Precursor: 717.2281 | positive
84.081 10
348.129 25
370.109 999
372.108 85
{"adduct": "[2M+Na]+", "neutral_mass": "347.1191", "formula": "C18H21NO4S", "fragments": "370.109 C18H21NNaO4S+", "smiles": "COc1ccc(-c2ccc(S(=O)(=O)NCC3CCCO3)cc2)cc1", "instrument": "Bruker timsTOF Pro 2", "collision_energy": "40 eV", "ccs": "284.9"}
